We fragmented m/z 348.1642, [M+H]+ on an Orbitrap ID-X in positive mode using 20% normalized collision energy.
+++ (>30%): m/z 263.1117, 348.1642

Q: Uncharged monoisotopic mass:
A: 347.1569
Q: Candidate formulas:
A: C14H20F3N5O2 (0.0 ppm), C14H28F3NOS2 (+1.4 ppm), C17H19F2N5O (+3.3 ppm); 25 CHNOPSFCl formulas within 5 ppm
Q: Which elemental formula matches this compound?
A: C14H20F3N5O2
Q: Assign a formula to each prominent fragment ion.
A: 263.1117 C10H14F3N4O+
Q: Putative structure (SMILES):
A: Cn1c(C(F)(F)F)nn(C2CCN(CC(=O)NC3CC3)CC2)c1=O
